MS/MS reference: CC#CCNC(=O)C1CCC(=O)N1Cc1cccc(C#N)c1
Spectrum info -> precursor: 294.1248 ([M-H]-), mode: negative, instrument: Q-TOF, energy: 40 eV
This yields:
225.066	39
197.071	529
181.078	40
171.055	30
156.081	28
156.033	85
154.079	30
140.051	56
130.065	38
128.050	40
122.062	38
116.051	999
107.038	45
102.035	616
96.045	209
Collision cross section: 175.3
